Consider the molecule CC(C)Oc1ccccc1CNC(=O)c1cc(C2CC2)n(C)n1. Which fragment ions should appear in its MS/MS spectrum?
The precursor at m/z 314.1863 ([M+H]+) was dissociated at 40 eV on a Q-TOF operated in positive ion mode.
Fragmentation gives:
TALL [> 30 %]: 107.0499 [C7H7O+]
MEDIUM [5–30 %]: 77.0394 [C6H5+]	79.0551 [C6H7+]	149.0715 [C8H9N2O+]
SHORT [≤ 5 %]: 91.0550 [C7H7+]	121.0652 [C8H9O+]
